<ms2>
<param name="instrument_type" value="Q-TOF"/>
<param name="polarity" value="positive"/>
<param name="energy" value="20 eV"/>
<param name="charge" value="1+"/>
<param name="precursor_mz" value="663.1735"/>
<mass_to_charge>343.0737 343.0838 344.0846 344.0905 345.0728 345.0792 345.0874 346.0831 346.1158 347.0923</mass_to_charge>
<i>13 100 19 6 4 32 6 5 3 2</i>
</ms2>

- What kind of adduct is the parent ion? [2M+Na]+
- Neutral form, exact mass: 320.0928
- Which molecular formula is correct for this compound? C16H17ClN2O3
